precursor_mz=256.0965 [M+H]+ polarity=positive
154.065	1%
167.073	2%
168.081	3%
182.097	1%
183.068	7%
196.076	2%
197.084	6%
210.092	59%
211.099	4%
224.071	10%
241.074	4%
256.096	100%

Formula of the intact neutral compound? C15H13NO3. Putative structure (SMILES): CC(C(=O)O)c1ccc2c(c1)Cc1cccnc1O2. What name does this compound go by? pranoprofen. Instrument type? Orbitrap ID-X. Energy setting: NCE 15/20/60 merged.
